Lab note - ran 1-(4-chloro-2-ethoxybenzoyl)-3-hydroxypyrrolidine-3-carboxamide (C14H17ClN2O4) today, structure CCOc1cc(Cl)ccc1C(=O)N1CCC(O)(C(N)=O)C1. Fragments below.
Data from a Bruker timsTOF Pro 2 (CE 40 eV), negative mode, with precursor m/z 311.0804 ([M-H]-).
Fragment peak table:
> 30 %: 220.016 184.017 238.028 126.995 166.006
5–30 %: 178.006 111.056 192.021
Ion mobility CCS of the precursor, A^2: 170.9
